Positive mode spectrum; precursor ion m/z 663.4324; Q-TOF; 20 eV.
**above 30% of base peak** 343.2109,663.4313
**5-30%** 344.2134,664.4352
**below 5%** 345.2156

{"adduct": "[2M+Na]+", "formula": "C17H28N4O2", "rdbe": "6"}
